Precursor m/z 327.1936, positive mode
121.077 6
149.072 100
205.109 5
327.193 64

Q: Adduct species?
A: [M+H]+
Q: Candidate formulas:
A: C17H22N6O (+2.5 ppm), C13H27FN2O6 (+3.1 ppm), C15H32Cl2N2O (-8.7 ppm); 33 CHNOPSFCl formulas within 10 ppm
Q: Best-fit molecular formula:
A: C17H22N6O
Q: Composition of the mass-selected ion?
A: C17H23N6O+
Q: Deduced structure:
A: Cn1ncc(C(=O)N2CCCN(c3cccnn3)CC2)c1C1CC1
Q: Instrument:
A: Bruker timsTOF Pro 2
Q: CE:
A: 20 eV
Q: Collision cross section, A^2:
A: 173.7
